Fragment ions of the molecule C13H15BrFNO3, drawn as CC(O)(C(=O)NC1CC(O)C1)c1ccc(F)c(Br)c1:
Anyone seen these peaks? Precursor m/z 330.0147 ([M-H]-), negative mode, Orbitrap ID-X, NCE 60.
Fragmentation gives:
-----
78.9183 : 100 Br-,
41.9980 : 96 CNO-,
86.0242 : 28 C3H4NO2-,
117.0341 : 20 C8H5O-,
137.0403 : 13 C8H6FO-,
43.0187 : 4 C2H3O-
-----
